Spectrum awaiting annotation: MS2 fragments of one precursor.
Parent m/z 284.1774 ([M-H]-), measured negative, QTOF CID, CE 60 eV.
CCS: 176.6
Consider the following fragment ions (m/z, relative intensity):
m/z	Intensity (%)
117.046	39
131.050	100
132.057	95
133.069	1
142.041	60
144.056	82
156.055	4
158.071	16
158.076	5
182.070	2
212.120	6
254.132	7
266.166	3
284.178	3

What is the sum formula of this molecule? C17H23N3O
Structure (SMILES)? OC1CCC2(CC1)CCN(c1nc3ccccc3[nH]1)CC2
